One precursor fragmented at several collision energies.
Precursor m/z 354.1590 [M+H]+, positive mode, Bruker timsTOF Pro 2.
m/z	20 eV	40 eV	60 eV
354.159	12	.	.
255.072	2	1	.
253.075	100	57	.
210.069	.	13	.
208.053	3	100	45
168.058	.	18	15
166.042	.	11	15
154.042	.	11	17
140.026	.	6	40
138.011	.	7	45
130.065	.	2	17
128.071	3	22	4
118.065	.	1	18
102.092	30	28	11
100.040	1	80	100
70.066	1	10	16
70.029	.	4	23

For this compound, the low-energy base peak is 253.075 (C12H14ClN2O2+) and the high-energy base peak is 100.040 (C4H6NO2+).
Q: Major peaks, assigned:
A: 253.075 C12H14ClN2O2+; 210.069 C11H13ClNO+; 208.053 C11H11ClNO+; 168.058 C9H11ClN+; 166.042 C9H9ClN+; 154.042 C8H9ClN+; 140.026 C7H7ClN+; 138.011 C7H5ClN+
Q: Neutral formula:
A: C17H24ClN3O3
Q: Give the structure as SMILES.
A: COC1CCN(C(=O)NCC2CN(c3ccc(Cl)cc3)CCO2)C1
